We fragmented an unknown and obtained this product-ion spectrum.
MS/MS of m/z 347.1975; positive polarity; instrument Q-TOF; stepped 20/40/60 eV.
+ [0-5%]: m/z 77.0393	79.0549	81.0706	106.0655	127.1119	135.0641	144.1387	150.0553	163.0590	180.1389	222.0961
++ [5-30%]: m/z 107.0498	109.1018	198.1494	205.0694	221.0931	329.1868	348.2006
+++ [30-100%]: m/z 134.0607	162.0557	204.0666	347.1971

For [M+H]+ the neutral molecule weighs 347.1975 - 1.0073 = 346.1902.
Searched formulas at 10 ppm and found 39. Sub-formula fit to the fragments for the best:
C12H26N8O2S +0.8 ppm, 75%
C10H28FN6O4P +2.5 ppm, 65%
C19H26N2O4 +2.8 ppm, 92%
C17H28F2N2OS +3.4 ppm, 73%
C14H27ClN6O2 +5.3 ppm, 53%
Fragment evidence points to C19H26N2O4; deviation +2.8 ppm, 8 rings plus double bonds.
Consistent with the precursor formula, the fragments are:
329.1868 C19H25N2O3+, loss of water (H2O)
221.0931 C11H13N2O3+, loss of C8H14O
204.0666 C11H10NO3+, loss of C8H17NO
198.1494 C11H20NO2+, loss of C8H7NO2
180.1389 C11H18NO+, loss of C8H9NO3
162.0557 C9H8NO2+, loss of C10H19NO2
134.0607 C8H8NO+, loss of C11H19NO3
109.1018 C8H13+, loss of C11H14N2O4
107.0498 C7H7O+, loss of C12H20N2O3
ID: CC(C)C1CC(NC(=O)CCN2C(=O)COc3ccccc32)CCO1  FORMULA: C19H26N2O4
